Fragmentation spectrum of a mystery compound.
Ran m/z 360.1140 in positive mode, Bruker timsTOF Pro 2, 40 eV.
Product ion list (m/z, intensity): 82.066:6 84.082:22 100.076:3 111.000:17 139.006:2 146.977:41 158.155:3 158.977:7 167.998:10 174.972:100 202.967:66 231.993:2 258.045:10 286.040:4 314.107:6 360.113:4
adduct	[M+H]+
neutral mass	359.1055
precursor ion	C17H24Cl2NO3+
fragments	202.967 C8H5Cl2O2+; 174.972 C7H5Cl2O+; 146.977 C6H5Cl2+; 111.000 C6H4Cl+; 84.082 C5H10N+
diagnostic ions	84.082 = tetrahydropyridinium (piperidine type)
formula	C17H23Cl2NO3
rdbe	6
groups	carboxylic acid, tertiary amine, benzene ring, piperidine, aryl chloride
smiles	CC(C)COC1CCN(C(C(=O)O)c2ccc(Cl)c(Cl)c2)CC1
name	2-(3,4-dichlorophenyl)-2-[4-(2-methylpropoxy)piperidin-1-yl]acetic acid
